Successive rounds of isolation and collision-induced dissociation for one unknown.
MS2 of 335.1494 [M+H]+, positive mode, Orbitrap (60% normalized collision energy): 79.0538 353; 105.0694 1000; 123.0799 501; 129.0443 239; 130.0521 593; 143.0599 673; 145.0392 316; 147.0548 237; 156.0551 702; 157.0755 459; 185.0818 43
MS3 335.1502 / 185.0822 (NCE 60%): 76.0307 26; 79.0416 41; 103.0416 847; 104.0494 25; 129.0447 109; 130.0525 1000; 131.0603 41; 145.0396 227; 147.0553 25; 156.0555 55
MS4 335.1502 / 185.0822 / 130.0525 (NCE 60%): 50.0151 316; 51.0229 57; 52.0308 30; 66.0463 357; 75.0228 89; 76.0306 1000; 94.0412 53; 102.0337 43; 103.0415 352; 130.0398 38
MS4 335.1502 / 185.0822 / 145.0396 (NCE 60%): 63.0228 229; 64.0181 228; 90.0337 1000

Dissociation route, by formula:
C19H19N4O2+, minus C9H10O2 gives C10H9N4+, minus C2H3N2 gives C8H6N2+
Question: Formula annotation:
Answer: C19H18N4O2
Question: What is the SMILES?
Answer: Cc1cc(C)cc(OCC(=O)NN=Cc2cnc3ccccc3n2)c1
Question: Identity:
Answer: 2-(3,5-dimethylphenoxy)-N'-(2-quinoxalinylmethylene)acetohydrazide
